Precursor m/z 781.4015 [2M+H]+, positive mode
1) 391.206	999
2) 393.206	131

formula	C21H30N2O3S
instrument	Bruker timsTOF Pro 2
collision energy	20 eV
ccs	286.8
